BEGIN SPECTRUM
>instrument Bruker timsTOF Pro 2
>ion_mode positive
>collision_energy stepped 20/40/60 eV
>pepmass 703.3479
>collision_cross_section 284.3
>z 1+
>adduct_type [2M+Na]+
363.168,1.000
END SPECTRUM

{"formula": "C20H24N2O3", "fragments": "363.168 C20H24N2NaO3+"}
